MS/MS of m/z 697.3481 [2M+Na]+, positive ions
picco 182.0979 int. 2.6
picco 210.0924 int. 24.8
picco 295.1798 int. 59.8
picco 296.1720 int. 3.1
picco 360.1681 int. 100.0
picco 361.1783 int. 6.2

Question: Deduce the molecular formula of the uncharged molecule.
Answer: C20H23N3O2
Question: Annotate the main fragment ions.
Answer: 360.1681 C20H23N3NaO2+, 295.1798 C19H23N2O+, 210.0924 C14H12NO+
Question: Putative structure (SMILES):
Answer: O=C1CCN(CC(=O)N(Cc2ccccc2)c2ccccc2)CCN1
Question: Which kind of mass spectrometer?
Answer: Bruker timsTOF Pro 2
Question: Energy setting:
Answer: 20/40/60 eV combined
Question: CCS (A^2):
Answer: 259.6
